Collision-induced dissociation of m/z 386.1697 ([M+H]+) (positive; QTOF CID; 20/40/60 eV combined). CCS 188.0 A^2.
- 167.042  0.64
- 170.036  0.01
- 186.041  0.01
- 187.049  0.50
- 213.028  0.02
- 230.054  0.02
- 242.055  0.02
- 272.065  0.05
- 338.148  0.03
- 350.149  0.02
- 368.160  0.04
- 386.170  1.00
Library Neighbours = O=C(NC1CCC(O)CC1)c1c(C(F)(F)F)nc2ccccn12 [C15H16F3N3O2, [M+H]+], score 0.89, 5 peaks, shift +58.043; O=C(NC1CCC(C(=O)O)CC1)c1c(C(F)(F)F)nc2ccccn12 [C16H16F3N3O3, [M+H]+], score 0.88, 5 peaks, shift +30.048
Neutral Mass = 385.1613
Formula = C18H22F3N3O3
Fragments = 368.160 C18H21F3N3O2+, 338.148 C17H19F3N3O+, 272.065 C11H9F3N3O2+, 187.049 C8H6F3N2+
Neutral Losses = H2O (water) to 368.160
Name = N-(1-cyclohexyl-1,3-dihydroxypropan-2-yl)-2-(trifluoromethyl)imidazo[1,2-a]pyridine-3-carboxamide
Smiles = O=C(NC(CO)C(O)C1CCCCC1)c1c(C(F)(F)F)nc2ccccn12
